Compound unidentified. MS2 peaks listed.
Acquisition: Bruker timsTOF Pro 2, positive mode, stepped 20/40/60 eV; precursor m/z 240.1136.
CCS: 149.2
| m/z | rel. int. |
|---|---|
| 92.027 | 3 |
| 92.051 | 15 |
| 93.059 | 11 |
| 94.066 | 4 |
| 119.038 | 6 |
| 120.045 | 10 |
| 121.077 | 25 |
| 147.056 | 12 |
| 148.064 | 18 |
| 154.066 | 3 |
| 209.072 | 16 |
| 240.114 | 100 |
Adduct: [M+H]+
Neutral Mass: 239.1059
Formula: C14H13N3O
Groups: aniline nitrogen; benzene ring; pyridine
Smiles: CN(Cc1ccccn1)c1nc2ccccc2o1
